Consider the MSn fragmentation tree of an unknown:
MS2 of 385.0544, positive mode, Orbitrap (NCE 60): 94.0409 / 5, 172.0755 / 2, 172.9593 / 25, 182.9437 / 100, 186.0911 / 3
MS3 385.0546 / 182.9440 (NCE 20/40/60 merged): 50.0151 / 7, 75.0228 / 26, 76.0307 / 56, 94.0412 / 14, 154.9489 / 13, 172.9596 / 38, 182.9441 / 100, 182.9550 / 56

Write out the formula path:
C19H18BrN2O2+, minus C12H14N2O gives C7H4BrO+
- The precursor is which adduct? [M+H]+
- What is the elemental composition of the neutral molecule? C19H17BrN2O2
- Any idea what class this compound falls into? Benzenoids / Benzene and substituted derivatives
- SMILES: Brc1cccc(C(=O)N2CCC3(C2)C(=O)N(C)c2ccccc23)c1
